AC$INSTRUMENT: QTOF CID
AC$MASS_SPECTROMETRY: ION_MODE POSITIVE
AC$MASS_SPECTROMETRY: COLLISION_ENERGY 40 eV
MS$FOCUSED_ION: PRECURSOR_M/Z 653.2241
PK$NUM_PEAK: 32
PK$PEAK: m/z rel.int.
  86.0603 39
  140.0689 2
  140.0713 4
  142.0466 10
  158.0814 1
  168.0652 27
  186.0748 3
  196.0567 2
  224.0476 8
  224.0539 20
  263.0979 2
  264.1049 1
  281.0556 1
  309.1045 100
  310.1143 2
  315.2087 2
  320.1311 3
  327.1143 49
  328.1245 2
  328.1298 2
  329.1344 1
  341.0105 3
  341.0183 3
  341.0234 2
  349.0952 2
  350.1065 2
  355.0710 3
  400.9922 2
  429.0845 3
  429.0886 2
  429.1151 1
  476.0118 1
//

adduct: [2M+H]+
neutral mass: 326.1078
formula: C15H16F2N2O4
precursor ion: C30H33F4N4O8+
fragments: 309.1045 C15H15F2N2O3+; 168.0652 C8H10NO3+; 142.0466 C7H6F2N+; 86.0603 C4H8NO+
groups: carboxylic acid; amide; lactam; benzene ring; aryl fluoride
smiles: C(CCNC(=O)C1CC(=O)N(c2cc(F)cc(F)c2)C1)C(=O)O
